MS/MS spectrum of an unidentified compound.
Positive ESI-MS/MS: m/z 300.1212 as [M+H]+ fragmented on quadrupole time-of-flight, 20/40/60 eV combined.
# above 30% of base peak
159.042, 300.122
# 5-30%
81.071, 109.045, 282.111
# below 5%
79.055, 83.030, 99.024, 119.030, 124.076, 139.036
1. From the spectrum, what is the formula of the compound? C15H16F3NO2
2. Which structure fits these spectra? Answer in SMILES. O=C(O)C1CC2CCC1N2Cc1cccc(C(F)(F)F)c1
3. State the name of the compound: 7-{[3-(trifluoromethyl)phenyl]methyl}-7-azabicyclo[2.2.1]heptane-2-carboxylic acid
